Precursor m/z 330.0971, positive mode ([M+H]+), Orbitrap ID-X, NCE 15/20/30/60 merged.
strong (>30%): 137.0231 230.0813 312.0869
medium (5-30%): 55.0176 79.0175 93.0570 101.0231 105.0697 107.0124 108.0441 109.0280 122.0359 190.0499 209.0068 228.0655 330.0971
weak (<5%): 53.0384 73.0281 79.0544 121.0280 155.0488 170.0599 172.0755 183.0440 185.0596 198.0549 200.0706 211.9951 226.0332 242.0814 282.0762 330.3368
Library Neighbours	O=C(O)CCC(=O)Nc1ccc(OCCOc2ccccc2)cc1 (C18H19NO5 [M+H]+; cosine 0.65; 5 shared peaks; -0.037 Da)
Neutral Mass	329.0899
Formula	C17H15NO6
Neutral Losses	H2O (water) to 312.0869
Smiles	O=C(O)CCC(=O)Nc1ccc(Oc2ccc3c(c2)OCO3)cc1
